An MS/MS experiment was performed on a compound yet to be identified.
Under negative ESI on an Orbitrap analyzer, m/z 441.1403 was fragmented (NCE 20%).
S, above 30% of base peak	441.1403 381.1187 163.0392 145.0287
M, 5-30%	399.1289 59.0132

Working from [M-H]-: M = 441.1403 + 1.0073 = 442.1476 Da.
121 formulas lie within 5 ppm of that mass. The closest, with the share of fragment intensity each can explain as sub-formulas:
C16H22F4N4O6 +0.1 ppm, 100%
C20H26O11 +0.1 ppm, 100%
C23H29Cl2FO3 -0.5 ppm, 100%
C15H23N8O6P -0.5 ppm, 100%
C14H19FN10O6 +0.6 ppm, 100%
Rather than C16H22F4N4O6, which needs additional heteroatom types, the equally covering C20H26O11 is selected (+0.1 ppm, RDBE 8).
The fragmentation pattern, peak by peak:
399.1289 C18H23O10-, loss of ketene (C2H2O)
381.1187 C18H21O9-, loss of acetic acid (C2H4O2)
163.0392 C9H7O3-, loss of C11H18O8; coumarate
145.0287 C9H5O2-, loss of C11H20O9
59.0132 C2H3O2-, loss of C18H22O9; acetate or sugar cross-ring ion
Compound: Regaloside B. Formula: C20H26O11. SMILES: CC(=O)OCC(COC(=O)C=Cc1ccc(O)cc1)OC1OC(CO)C(O)C(O)C1O.
Typical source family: Liliaceae
